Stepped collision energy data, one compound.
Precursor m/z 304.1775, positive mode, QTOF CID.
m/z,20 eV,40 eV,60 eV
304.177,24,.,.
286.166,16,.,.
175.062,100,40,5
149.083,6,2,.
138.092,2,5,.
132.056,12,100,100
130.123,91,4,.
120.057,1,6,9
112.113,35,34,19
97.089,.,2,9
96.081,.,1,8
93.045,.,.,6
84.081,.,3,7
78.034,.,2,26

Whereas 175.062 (C8H7N4O+) is the most intense fragment under gentle conditions, 132.056 (C7H6N3+) prevails under harsh ones.
{"adduct": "[M+H]+", "formula": "C15H21N5O2", "smiles": "CC(C)(O)C1CCCN1C(=O)NCc1nnc2ccccn12"}
